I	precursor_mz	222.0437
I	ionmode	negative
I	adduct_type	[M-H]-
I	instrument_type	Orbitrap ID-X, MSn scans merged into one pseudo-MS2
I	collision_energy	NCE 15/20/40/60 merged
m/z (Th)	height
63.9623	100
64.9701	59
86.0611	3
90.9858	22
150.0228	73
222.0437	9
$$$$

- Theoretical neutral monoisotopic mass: 223.0514
- Candidate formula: C7H13NO5S
- Major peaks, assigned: 150.0228 C4H8NO3S-; 90.9858 C2H3O2S-; 86.0611 C4H8NO-; 64.9701 HO2S-; 63.9623 O2S-
- Identify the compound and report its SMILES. O=C(O)CCS(=O)(=O)N1CCOCC1
